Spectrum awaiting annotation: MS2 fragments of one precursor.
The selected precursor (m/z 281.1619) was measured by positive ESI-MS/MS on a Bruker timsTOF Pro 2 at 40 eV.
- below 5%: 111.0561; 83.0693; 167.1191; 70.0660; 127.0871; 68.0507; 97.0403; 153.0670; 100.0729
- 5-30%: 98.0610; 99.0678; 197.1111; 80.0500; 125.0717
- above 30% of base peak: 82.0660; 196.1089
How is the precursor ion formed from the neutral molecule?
[M+H]+
Formula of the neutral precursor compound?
C13H20N4O3
Structure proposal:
Cn1cc(OC2CN(CC(=O)NC3CC3)CC2O)cn1
Identified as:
N-cyclopropyl-2-[(3R,4R)-3-hydroxy-4-[(1-methyl-1H-pyrazol-4-yl)oxy]pyrrolidin-1-yl]acetamide
